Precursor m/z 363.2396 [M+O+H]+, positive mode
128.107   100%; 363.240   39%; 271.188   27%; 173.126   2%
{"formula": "C19H30N4O2", "rdbe": "7", "smiles": "CC(C)(C(=O)NC1CCN(Cc2cccnc2)CC1)N1CCOCC1", "instrument": "Bruker timsTOF Pro 2", "collision_energy": "20/40/60 eV combined", "ccs": "191.8"}
